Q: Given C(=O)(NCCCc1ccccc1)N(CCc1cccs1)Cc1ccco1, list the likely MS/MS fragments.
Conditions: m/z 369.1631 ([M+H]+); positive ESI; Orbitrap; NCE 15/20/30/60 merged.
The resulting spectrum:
53.0384 (int. 6)
81.0333 (int. 65)
91.0539 (int. 3)
110.0599 (int. 20)
111.0260 (int. 100)
123.0260 (int. 2)
136.1120 (int. 4)
140.0527 (int. 76)
166.0321 (int. 5)
191.0525 (int. 10)
208.0792 (int. 13)
301.1371 (int. 64)
369.1629 (int. 21)
